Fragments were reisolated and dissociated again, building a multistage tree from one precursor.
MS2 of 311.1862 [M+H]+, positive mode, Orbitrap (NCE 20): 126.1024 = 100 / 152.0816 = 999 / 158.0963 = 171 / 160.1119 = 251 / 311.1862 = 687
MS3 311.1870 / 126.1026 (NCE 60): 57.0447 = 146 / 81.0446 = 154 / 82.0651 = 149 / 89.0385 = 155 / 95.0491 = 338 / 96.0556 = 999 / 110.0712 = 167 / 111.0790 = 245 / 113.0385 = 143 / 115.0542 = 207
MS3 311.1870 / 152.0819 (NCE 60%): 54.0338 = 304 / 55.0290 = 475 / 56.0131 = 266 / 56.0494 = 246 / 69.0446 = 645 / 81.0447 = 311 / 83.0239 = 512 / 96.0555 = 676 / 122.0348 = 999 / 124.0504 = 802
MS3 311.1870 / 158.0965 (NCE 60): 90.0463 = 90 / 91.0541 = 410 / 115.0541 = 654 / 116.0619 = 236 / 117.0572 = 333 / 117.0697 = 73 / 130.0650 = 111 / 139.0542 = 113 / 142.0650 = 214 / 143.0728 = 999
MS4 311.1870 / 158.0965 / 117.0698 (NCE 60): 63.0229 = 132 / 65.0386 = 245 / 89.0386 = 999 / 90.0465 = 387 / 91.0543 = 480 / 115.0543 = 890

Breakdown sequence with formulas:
C18H23N4O+, minus C12H11NO gives C6H12N3+
C18H23N4O+, minus C11H13N gives C7H10N3O+
C18H23N4O+, minus C7H11N3O gives C11H12N+, minus C2H3N gives C9H9+
Anyone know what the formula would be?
C18H22N4O
Please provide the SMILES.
CCc1cc(NC(=O)C(C)c2cn(C)c3ccccc23)n(C)n1
